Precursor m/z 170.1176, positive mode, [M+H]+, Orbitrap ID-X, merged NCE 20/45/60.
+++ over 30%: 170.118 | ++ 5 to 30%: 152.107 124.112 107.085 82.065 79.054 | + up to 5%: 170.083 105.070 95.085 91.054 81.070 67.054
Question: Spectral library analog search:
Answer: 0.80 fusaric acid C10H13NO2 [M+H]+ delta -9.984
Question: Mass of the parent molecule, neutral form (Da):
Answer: 169.1103
Question: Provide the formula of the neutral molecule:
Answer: C9H15NO2
Question: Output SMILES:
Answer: O=C(O)C1CCC2CCNC2C1
